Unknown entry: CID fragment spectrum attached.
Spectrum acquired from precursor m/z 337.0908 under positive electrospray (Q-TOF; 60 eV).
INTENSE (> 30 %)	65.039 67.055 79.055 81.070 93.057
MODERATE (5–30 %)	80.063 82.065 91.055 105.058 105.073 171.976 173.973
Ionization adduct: [M+H]+. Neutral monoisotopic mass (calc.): 336.0837. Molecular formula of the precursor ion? C16H22BrN2O+. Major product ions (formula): 93.057 C6H7N+; 81.070 C6H9+; 79.055 C6H7+; 67.055 C5H7+; 65.039 C5H5+. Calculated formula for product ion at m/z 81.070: C6H9+. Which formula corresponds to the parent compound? C16H21BrN2O. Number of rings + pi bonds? 7. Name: rac-2-({1-[(1R,2S)-[1,1'-bi(cyclopropane)]-2-yl]ethyl}amino)-N-(3-bromophenyl)acetamide. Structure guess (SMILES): CC(NCC(=O)Nc1cccc(Br)c1)C1CC1C1CC1.
